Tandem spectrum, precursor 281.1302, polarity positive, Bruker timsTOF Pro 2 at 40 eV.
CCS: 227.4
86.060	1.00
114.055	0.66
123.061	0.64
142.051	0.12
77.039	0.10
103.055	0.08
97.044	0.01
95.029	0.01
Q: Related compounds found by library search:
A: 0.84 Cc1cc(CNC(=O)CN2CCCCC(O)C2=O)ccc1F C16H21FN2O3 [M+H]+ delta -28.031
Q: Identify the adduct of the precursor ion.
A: [M+H]+
Q: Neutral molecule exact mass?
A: 280.1223
Q: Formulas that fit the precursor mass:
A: C7H17FN8OS (-0.3 ppm), C14H17FN2O3 (+2.2 ppm), C10H16N8S (+3.8 ppm), C12H17ClN6 (+9.3 ppm); 25 CHNOPSFCl formulas within 10 ppm
Q: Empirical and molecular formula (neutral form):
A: C14H17FN2O3
Q: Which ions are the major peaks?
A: 142.051 C6H8NO3+, 123.061 C8H8F+, 114.055 C5H8NO2+, 86.060 C4H8NO+
Q: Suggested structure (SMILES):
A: N(Cc1ccc(C)c(F)c1)C(=O)CN1CCOCC1=O
